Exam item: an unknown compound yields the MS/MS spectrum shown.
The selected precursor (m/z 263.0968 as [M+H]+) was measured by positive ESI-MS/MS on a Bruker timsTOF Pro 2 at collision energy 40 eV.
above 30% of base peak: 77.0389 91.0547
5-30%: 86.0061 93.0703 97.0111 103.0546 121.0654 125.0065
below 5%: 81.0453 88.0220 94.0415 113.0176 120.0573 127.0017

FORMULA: C12H14N4OS
SMILES: c1cccc(OCCSc2nnnn2C2CC2)c1
NAME: 1-cyclopropyl-5-[(2-phenoxyethyl)sulfanyl]-1H-1,2,3,4-tetrazole
